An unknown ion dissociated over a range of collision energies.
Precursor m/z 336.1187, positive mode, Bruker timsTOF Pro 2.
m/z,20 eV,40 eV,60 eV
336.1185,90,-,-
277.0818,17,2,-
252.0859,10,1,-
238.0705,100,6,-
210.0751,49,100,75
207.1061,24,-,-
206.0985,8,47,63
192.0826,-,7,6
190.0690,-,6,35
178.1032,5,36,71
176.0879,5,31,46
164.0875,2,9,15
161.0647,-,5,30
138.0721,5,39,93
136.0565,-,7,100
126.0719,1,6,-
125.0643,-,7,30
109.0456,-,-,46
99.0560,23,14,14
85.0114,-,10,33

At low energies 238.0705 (C12H13FNOS+) dominates the spectrum; 136.0565 (C8H7FN+) does so at high energies.
Adduct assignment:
[M+H]+
Assigned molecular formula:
C16H18FN3O2S
Structure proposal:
Cc1ccc(F)c(N2CCCC(SCc3noc(C)n3)C2=O)c1
